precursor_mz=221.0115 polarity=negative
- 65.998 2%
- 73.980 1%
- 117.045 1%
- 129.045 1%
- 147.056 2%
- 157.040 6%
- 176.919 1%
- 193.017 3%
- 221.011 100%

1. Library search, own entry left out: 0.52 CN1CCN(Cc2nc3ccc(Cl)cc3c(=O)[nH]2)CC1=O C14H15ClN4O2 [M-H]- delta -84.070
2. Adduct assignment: [M-H]-
3. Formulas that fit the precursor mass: C6H5F3N4S (+0.3 ppm), C10H7ClN2O2 (-3.7 ppm), C7H10O6S (-4.7 ppm); 8 CHNOPSFCl formulas within 5 ppm
4. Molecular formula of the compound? C10H7ClN2O2
5. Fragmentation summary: 193.017 C9H6ClN2O-, 157.040 C9H5N2O-
6. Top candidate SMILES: O=c1cc(Cl)[nH]n(-c2ccccc2)c1=O
7. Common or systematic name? 6-chloro-4-hydroxy-2-phenyl-3(2H)-pyridazinone
8. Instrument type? Orbitrap ID-X
9. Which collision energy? 20% (normalized)
